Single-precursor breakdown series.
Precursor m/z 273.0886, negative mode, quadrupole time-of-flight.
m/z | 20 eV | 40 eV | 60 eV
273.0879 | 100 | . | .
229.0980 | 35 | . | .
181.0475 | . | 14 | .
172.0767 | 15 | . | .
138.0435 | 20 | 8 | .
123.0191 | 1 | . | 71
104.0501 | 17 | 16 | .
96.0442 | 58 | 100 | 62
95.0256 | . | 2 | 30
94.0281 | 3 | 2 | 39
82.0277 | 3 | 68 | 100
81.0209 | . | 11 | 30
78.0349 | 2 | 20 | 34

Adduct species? [M-H]-
What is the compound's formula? C14H14N2O4
Canonical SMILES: Cc1noc(C)c1C(=O)NCc1cccc(C(=O)O)c1
